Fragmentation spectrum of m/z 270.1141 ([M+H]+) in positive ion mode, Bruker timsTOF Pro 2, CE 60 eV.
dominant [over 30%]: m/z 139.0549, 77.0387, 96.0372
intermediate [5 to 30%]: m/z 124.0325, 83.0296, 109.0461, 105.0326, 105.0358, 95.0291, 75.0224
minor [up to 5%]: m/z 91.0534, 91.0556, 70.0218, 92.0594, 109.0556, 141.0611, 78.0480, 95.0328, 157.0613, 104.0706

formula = C13H16FNO4
groups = carboxylic acid, amide, methoxy, benzene ring, aryl fluoride
smiles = CCC(NC(=O)Cc1ccc(OC)c(F)c1)C(=O)O
